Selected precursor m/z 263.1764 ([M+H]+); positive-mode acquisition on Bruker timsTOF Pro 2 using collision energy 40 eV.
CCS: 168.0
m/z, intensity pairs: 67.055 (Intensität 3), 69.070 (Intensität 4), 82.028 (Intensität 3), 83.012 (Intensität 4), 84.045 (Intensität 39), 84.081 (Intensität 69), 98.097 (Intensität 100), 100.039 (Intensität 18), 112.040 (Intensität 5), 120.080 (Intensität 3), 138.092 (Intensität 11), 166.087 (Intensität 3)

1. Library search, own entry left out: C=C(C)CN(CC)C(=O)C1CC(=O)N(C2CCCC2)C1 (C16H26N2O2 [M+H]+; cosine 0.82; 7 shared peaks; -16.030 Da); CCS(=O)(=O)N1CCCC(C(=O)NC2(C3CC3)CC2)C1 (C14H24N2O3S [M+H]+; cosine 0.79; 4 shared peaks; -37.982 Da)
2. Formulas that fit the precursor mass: C12H23FN2O3 (-0.6 ppm), C13H27O3P (-2.5 ppm), C15H22N2O2 (+3.8 ppm), C8H19FN8O (+9.7 ppm); 8 CHNOPSFCl formulas within 10 ppm
3. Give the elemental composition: C15H22N2O2
4. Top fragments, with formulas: 138.092 C8H12NO+; 100.039 C4H6NO2+; 98.097 C6H12N+; 84.081 C5H10N+; 84.045 C4H6NO+
5. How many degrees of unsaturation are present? 6
6. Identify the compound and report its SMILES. O=C(C1CC(=O)N(C2CCCC2)C1)N1CC2(CC2)C1
7. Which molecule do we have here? 4-{5-azaspiro[2.3]hexane-5-carbonyl}-1-cyclopentylpyrrolidin-2-one
